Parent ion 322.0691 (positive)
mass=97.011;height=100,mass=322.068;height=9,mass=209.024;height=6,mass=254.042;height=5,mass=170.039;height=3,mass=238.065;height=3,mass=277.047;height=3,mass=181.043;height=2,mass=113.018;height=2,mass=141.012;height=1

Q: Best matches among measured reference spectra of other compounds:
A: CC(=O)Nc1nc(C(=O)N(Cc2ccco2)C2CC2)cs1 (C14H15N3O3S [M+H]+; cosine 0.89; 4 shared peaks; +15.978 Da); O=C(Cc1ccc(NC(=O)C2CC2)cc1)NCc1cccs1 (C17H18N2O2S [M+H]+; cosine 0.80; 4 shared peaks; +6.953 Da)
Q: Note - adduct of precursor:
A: [M+H]+
Q: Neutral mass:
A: 321.0606
Q: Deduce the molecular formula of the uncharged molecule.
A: C14H15N3O2S2
Q: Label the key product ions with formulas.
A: 254.042 C10H12N3OS2+; 170.039 C6H8N3OS+; 97.011 C5H5S+
Q: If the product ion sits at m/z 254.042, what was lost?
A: C4H4O
Q: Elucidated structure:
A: c1(CNC(=O)Cc2csc(NC(=O)C3CC3)n2)cccs1
Q: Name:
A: N-[4-({[(thiophen-2-yl)methyl]carbamoyl}methyl)-1,3-thiazol-2-yl]cyclopropanecarboxamide
Q: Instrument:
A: Bruker timsTOF Pro 2
Q: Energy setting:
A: 20/40/60 eV combined
